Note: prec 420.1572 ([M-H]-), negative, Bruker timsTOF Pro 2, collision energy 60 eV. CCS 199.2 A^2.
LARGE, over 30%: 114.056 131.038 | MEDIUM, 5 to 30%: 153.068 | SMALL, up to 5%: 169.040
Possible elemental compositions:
C23H23N3O5 (+1.7 ppm), C24H24FN3OS (+4.9 ppm), C15H24FN5O8 (+8.5 ppm); 153 CHNOPSFCl formulas within 10 ppm
Which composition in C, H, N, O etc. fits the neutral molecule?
C23H23N3O5
Main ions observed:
153.068 C7H9N2O2-; 131.038 C8H5NO-; 114.056 C5H8NO2-
Can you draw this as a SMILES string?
C1(=O)c2ccccc2C(C(=O)NCC(=O)N2CCCC2C(=O)O)N1Cc1ccccc1
Compound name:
1-{2-[(2-benzyl-3-oxo-2,3-dihydro-1H-isoindol-1-yl)formamido]acetyl}pyrrolidine-2-carboxylic acid
